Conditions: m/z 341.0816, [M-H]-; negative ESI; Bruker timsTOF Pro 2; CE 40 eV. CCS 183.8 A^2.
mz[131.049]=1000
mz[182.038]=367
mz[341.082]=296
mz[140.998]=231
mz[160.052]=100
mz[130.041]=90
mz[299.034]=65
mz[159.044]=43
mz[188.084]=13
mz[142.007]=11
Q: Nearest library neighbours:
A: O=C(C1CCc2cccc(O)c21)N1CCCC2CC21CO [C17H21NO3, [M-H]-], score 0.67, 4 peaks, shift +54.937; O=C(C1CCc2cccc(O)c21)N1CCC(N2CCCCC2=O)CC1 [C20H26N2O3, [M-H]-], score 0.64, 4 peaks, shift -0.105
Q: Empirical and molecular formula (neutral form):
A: C17H15ClN4O2
Q: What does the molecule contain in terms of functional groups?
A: amide; benzene ring; pyridine; imidazole; aryl chloride
Q: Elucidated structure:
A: Cc1nc2cc(C(=O)N3CC(C)Oc4ccc(Cl)cc43)cnc2[nH]1
